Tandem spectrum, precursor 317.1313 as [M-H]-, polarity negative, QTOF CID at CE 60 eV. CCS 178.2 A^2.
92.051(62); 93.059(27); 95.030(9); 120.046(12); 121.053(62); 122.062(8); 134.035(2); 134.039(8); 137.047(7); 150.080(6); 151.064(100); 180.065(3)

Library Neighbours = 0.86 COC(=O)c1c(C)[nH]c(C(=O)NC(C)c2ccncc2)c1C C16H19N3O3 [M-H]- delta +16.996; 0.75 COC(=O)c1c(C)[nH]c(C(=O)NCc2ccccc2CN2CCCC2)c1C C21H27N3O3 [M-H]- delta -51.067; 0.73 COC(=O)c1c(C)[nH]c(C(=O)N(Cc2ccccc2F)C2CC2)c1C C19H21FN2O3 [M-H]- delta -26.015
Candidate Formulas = C17H19FN2O3 (+1.9 ppm), C13H18N8S (+3.3 ppm), C12H22N4O4S (+7.5 ppm), C15H19ClN6 (+8.2 ppm), C14H23FN2O3S (-8.7 ppm); 45 CHNOPSFCl formulas within 10 ppm
Formula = C17H19FN2O3
Smiles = COC(=O)c1c(C)[nH]c(C(=O)N(C)Cc2ccc(F)cc2)c1C
Name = methyl 5-{[(4-fluorophenyl)methyl](methyl)carbamoyl}-2,4-dimethyl-1H-pyrrole-3-carboxylate
